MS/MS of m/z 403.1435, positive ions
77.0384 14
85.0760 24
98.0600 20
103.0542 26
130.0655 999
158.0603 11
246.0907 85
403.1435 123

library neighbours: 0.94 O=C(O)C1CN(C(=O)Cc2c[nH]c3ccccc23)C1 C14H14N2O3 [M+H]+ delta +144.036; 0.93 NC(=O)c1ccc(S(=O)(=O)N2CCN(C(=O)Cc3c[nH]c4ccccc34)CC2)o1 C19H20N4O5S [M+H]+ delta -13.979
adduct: [M+H]+
formula: C19H22N4O4S
fragments: 246.0907 C9H16N3O3S+, 130.0655 C9H8N+
diagnostic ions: 130.0655 = indolylmethyl (quinolinium)
groups: amide; sulfonamide; benzene ring; indole; piperazine
smiles: Cc1noc(C)c1S(=O)(=O)N1CCN(C(=O)Cc2c[nH]c3ccccc23)CC1
instrument: Bruker timsTOF Pro 2
collision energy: stepped 20/40/60 eV
ccs: 195.0
